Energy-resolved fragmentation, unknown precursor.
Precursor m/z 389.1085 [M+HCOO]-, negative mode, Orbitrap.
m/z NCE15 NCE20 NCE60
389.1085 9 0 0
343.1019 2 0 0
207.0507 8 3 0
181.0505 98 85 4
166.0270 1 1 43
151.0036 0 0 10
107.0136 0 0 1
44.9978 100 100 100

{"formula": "C15H20O9", "class": "Tannins", "smiles": "COC(=O)c1ccc(OC2OC(CO)C(O)C(O)C2O)c(OC)c1", "name": "Methyl vanillate glucoside"}
